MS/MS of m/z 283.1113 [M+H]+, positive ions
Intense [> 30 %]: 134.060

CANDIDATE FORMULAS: C13H18N2O3S (+0.7 ppm), C21H14O (-1.6 ppm), C14H11FN6 (+3.9 ppm), C8H13F3N6O2 (-4.2 ppm); 15 CHNOPSFCl formulas within 5 ppm
FORMULA: C13H18N2O3S
FRAGMENTS: 134.060 C8H8NO+
SMILES: CNc1ccccc1C(=O)N(C)C1CCS(=O)(=O)C1
INSTRUMENT: Orbitrap ID-X
COLLISION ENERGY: 15% (normalized)
